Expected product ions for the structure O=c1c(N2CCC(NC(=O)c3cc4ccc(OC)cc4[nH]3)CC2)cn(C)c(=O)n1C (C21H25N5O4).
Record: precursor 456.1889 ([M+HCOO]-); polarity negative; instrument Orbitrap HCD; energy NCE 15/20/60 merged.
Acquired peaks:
41.998 2
131.037 100
146.060 4
174.043 10
189.066 2
395.159 23
410.183 87
